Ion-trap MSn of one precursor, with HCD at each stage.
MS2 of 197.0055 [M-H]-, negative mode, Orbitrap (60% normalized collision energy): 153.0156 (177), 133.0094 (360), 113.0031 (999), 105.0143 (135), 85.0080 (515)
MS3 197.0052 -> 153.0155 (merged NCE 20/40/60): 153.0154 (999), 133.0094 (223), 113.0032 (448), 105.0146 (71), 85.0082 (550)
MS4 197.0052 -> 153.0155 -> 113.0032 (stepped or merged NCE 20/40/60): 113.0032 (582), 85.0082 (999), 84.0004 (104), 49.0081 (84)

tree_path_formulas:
C9H3F2O3- -(CO2)-> C8H3F2O- -(F2H2)-> C8HO-
1. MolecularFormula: C9H4F2O3
2. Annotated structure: O=C(O)c1coc2cc(F)cc(F)c12
